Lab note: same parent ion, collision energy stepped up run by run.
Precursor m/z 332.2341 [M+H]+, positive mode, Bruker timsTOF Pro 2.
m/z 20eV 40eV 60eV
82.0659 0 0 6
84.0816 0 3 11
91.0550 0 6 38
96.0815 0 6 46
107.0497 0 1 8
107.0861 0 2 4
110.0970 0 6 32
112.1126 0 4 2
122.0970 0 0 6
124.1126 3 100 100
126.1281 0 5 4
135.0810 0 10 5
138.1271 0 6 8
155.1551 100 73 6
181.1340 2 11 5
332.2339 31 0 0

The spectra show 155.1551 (C9H19N2+) as the strongest signal at low energy, with 124.1126 (C8H14N+) taking its place at high energy.
1. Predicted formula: C19H29N3O2
2. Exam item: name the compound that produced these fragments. N-[(2-ethoxyphenyl)methyl]-1'-methyl-[2,2'-bipyrrolidine]-1-carboxamide
3. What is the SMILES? CCOc1ccccc1CNC(=O)N1CCCC1C1CCCN1C
